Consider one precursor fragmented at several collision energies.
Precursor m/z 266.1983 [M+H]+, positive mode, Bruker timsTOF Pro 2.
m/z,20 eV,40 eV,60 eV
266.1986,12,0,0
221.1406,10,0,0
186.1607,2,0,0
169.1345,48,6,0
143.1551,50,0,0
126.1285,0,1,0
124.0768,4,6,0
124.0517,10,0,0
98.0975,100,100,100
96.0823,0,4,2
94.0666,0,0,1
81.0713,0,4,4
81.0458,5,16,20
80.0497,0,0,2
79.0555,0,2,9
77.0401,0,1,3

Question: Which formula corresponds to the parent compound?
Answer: C13H23N5O
Question: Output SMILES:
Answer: CN(C)CC1CCN(C(=O)NCc2cc[nH]n2)CC1
